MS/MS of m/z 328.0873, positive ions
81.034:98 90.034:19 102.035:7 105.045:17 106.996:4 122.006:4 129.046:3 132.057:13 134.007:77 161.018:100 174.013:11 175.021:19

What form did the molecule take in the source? [M+H]+. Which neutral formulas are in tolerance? C11H16ClF2N3O4 (+0.9 ppm), C15H13N5O2S (+3.1 ppm), C11H19ClFN3O3S (-5.9 ppm), C11H19Cl2F4NO (+6.2 ppm), C12H14F5N3S (-8.7 ppm); 73 CHNOPSFCl formulas within 10 ppm. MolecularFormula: C15H13N5O2S. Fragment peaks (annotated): 174.013 C8H4N3S+, 90.034 C6H4N+, 81.034 C5H5O+. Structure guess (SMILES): c12ccccc1[nH]c1nnc(SCC(=O)NCc3ccco3)n12. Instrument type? Bruker timsTOF Pro 2. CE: 60 eV. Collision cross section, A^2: 177.6.
